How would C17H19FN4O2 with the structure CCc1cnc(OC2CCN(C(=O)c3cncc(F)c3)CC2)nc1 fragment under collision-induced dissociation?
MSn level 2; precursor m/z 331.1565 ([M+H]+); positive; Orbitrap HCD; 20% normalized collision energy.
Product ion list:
(207.0928 100)
(125.0705 96)
(124.0190 11)
(205.0772 4)
(331.1571 3)
(153.0455 3)
